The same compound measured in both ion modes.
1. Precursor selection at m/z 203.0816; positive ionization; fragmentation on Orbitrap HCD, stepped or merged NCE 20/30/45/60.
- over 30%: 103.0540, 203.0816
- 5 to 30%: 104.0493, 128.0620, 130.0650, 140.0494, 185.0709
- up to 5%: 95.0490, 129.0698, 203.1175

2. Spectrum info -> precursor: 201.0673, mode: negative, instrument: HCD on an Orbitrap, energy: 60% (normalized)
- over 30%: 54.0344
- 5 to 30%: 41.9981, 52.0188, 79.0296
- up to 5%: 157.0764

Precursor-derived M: 202.0743 from 203.0816 as [M+H]+, 202.0746 from 201.0673 as [M-H]-.
Which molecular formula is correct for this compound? C11H10N2O2. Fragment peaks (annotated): from the [M+H]+ precursor, 185.0709 C11H9N2O+; 140.0494 C10H6N+. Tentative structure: Cc1c(-c2ccccc2)n[nH]c1C(=O)O. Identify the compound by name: 4-methyl-3-phenyl-1H-pyrazole-5-carboxylic acid.
